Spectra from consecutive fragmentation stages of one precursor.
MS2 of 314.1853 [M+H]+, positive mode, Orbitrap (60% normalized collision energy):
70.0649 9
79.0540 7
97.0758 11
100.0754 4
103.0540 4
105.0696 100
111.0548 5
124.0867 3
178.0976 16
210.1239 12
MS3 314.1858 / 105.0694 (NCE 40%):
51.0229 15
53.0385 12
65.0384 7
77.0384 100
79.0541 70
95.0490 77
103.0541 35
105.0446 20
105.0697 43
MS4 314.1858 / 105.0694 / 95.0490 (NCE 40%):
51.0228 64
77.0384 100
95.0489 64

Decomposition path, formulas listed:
C18H24N3O2+, minus C10H15N3O2 gives C8H9+
1. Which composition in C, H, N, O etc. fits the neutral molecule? C18H23N3O2
2. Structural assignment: C1CCN(c2nc(COC)cc(=O)n2Cc2ccccc2C)C1
